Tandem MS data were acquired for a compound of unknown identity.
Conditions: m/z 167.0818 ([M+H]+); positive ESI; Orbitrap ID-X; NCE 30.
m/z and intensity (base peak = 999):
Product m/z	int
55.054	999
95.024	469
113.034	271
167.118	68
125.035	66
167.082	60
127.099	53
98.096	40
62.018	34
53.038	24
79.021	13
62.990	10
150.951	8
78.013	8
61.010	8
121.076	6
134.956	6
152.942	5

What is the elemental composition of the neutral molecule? C8H10N2O2. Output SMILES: n1ccc(C(=O)O)n1CC1CC1.
